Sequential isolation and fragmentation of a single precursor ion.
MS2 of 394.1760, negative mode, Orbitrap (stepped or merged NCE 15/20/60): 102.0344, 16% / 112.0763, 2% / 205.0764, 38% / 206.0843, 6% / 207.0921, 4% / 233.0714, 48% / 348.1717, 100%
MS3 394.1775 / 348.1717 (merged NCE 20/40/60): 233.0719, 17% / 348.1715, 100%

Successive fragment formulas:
C22H24N3O4-, minus CH2O2 gives C21H22N3O2-
Q: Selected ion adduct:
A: [M+HCOO]-
Q: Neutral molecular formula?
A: C21H23N3O2
Q: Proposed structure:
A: CC1CCC(O)CN1C(=O)Nc1c(-c2ccccc2)[nH]c2ccccc12
